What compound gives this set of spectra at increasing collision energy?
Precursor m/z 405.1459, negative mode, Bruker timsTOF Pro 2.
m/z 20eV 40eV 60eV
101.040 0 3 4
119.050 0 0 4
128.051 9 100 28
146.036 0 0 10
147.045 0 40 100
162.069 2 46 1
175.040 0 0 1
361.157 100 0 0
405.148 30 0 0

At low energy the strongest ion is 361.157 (C22H21N2O3-), but at high energy 147.045 (C9H7O2-) outgrows it.
adduct	[M-H]-
fragments	361.157 C22H21N2O3-, 162.069 C10H10O2-, 147.045 C9H7O2-, 146.036 C9H6O2-, 128.051 C9H6N-
formula	C23H22N2O5
smiles	COc1cc2c(cc1OC)C(CC(=O)O)N(C(=O)c1cncc3ccccc13)CC2
name	2-[2-(isoquinoline-4-carbonyl)-6,7-dimethoxy-1,2,3,4-tetrahydroisoquinolin-1-yl]acetic acid
